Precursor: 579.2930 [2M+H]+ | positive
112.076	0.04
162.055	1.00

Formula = C15H19N3O3
Smiles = CN1CC(NCc2ccc3c(c2)oc(=O)n3C)CCC1=O
Instrument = Bruker timsTOF Pro 2
Collision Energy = 60 eV
Ccs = 218.8
